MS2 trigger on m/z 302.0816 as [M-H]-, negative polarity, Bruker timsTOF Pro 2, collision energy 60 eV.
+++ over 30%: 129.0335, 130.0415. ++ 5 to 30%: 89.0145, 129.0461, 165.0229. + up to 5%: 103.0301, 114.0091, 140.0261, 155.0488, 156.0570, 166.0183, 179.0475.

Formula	C14H14ClN5O
Name	5-chloro-6-{[(1S,2R,3R)-3-hydroxy-2-(1H-pyrazol-1-yl)cyclobutyl]amino}-2-methylpyridine-3-carbonitrile
Smiles	Cc1nc(NC2CC(O)C2n2cccn2)c(Cl)cc1C#N
